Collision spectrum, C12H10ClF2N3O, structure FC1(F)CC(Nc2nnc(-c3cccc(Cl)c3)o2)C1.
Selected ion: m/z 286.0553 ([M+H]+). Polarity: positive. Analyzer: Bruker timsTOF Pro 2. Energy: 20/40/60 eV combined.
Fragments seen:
<pre>
74.0152 (9)
75.0230 (27) [C6H3+]
111.0000 (100) [C6H4Cl+]
118.0531 (6) [C7H6N2+]
137.0035 (4)
138.0106 (4)
138.9999 (9)
153.0218 (32) [C7H6ClN2+]
179.0015 (15) [C8H4ClN2O+]
196.0290 (23)
243.0501 (2)
246.0438 (4) [C12H9ClN3O+]
266.0498 (9) [C12H10ClFN3O+]
286.0560 (82) [C12H11ClF2N3O+]
</pre>
